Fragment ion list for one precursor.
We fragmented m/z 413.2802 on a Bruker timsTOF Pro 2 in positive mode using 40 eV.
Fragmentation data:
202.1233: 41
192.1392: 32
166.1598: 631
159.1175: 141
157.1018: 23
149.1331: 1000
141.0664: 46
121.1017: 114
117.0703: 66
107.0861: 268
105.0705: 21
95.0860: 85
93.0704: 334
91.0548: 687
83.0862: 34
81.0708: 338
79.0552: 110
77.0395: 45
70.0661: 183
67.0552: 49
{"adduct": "[M+H]+", "formula": "C25H36N2O3", "smiles": "CC1CCC(O)C(C2CCCN2C(=O)C(=O)NC2CCCC(c3ccccc3)C2)C1", "name": "2-[2-(2-hydroxy-5-methylcyclohexyl)pyrrolidin-1-yl]-2-oxo-N-(3-phenylcyclohexyl)acetamide"}
